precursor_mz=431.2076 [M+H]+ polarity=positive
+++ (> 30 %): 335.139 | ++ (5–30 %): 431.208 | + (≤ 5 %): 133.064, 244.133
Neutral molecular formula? C25H26N4O3
Which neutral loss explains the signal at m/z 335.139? C5H8N2
Calculate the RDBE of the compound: 15
Top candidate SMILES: COc1ccc(CC(=O)Nc2ccc(-c3nc(Cn4nc(C)cc4C)c(C)o3)cc2)cc1
Instrument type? Orbitrap ID-X
Collision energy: NCE 20%
